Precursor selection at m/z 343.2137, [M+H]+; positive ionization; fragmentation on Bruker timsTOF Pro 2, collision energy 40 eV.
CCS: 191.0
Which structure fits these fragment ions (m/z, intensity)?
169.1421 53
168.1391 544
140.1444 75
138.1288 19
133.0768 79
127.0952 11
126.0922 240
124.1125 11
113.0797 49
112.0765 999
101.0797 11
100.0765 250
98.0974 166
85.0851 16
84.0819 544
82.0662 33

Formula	C19H26N4O2
Smiles	CC(C)CC(c1nc(-c2cc(C)cc(C)n2)no1)N1CCCCC1=O
